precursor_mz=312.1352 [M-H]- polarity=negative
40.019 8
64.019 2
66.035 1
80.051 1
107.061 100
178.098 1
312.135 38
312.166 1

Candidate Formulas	C17H19N3O3 (-0.5 ppm), C12H20ClN7O (+2.2 ppm), C12H22F3N3OS (-3.5 ppm), C10H16FN9O2 (+4.4 ppm); 17 CHNOPSFCl formulas within 5 ppm
Formula	C17H19N3O3
Precursor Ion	C17H18N3O3-
Smiles	Cc1nc2c([nH]1)CC(C(=O)NCc1ccc3c(c1)OCO3)CC2
Instrument	Orbitrap ID-X, MSn scans merged into one pseudo-MS2
Collision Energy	NCE 20/40/45/60 merged
